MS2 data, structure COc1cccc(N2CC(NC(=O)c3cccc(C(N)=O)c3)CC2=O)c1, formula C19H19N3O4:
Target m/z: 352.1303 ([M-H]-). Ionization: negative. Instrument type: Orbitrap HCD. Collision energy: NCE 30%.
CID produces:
41.9981 (0.31)
145.0402 (0.03)
163.0507 (1.00)
188.0710 (0.09)
352.1298 (0.04)
